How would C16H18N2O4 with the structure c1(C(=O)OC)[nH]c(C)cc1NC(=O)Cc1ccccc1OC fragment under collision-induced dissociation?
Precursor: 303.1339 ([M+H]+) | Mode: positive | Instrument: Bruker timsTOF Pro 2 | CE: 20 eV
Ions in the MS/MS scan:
High: m/z 123.056 / 121.065 / 155.082
Mid: m/z 271.108
Low: m/z 91.055 / 285.124 / 303.135
